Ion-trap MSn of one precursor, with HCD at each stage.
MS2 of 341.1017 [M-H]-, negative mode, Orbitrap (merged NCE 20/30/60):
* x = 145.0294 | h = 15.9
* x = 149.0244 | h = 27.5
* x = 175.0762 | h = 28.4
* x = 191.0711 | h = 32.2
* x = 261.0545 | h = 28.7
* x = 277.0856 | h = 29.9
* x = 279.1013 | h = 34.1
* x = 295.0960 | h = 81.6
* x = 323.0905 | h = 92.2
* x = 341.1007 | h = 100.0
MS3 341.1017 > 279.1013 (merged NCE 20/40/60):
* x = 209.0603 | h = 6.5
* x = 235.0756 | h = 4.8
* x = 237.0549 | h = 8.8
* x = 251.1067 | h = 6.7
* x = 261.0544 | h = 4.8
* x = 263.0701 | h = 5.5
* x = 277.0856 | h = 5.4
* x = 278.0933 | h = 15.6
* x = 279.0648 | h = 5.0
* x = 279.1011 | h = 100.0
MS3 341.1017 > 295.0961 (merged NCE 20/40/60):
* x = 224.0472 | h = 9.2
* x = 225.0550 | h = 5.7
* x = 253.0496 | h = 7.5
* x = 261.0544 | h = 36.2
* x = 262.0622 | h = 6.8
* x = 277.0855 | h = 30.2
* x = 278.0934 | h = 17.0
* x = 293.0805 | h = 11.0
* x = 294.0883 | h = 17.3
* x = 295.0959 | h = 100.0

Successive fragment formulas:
C19H17O6- -(CH2O3)-> C18H15O3-
C19H17O6- -(CH2O2)-> C18H15O4-
- Provide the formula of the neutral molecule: C19H18O6
- Elucidated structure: C12C(=O)c3cccc(O)c3C(O)C1(O)C1OC1C1=C2C(=O)CC(C)C1
